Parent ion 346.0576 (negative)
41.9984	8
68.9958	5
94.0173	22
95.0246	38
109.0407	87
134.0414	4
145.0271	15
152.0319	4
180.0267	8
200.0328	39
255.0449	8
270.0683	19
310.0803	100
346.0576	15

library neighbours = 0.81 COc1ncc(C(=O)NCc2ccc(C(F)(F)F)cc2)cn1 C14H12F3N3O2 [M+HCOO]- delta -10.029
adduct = [M+Cl]-
neutral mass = 311.0882
candidate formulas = C14H12F3N3O2 (+0.1 ppm), C12H9N9O2 (+0.9 ppm), C17H14FN3S (-3.4 ppm), C11H14ClN7O2 (-5.0 ppm); 26 CHNOPSFCl formulas within 5 ppm
formula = C14H12F3N3O2
neutral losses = ClH (hydrogen chloride) to 310.0803
diagnostic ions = 41.9984 = cyanate
smiles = n1cc(C(=O)NCc2ccccc2C(F)(F)F)cnc1OC
name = 2-METHOXY-N-{[2-(TRIFLUOROMETHYL)PHENYL]METHYL}PYRIMIDINE-5-CARBOXAMIDE
instrument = Orbitrap ID-X, MSn scans merged into one pseudo-MS2
collision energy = NCE 15/20/40/60 merged
